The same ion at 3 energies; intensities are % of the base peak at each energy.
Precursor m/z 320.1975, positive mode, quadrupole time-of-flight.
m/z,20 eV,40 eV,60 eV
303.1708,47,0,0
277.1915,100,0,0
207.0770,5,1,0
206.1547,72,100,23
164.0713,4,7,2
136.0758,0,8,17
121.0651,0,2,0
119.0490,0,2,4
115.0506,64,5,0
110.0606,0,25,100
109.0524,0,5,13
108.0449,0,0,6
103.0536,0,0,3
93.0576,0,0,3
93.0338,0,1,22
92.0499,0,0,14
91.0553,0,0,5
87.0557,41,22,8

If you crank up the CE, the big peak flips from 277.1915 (C16H25N2O2+) to 110.0606 (C6H8NO+).
What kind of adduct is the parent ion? [M+H]+. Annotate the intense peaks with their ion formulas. 303.1708 C17H23N2O3+; 277.1915 C16H25N2O2+; 206.1547 C13H20NO+; 136.0758 C8H10NO+; 115.0506 C4H7N2O2+; 110.0606 C6H8NO+; 109.0524 C6H7NO+; 93.0338 C6H5O+. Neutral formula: C17H25N3O3. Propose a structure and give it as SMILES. CC(NC(N)=O)C(=O)Nc1ccc(OCC2CCCCC2)cc1. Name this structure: 2-(carbamoylamino)-N-[4-(cyclohexylmethoxy)phenyl]propanamide.
